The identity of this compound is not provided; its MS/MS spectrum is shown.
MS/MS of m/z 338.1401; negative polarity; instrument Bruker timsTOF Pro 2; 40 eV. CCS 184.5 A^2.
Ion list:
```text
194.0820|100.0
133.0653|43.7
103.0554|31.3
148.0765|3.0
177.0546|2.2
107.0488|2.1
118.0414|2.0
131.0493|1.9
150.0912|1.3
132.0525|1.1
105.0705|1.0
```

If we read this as [M-H]-, the neutral should be 338.1401 + 1.0073 = 339.1474 Da.
formula_candidates=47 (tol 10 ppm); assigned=C20H21NO4; error=+0.9 ppm; rdbe=11
Main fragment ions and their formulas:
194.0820 C10H12NO3-, loss of C10H8O
148.0765 C9H10NO-, loss of C11H10O3
133.0653 C9H9O-, loss of C11H11NO3
103.0554 C8H7-, loss of C12H13NO4
The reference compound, COc1cccc(C(CC(=O)O)NC(=O)C2CCc3ccccc32)c1, has the formula C20H21NO4.
Chiral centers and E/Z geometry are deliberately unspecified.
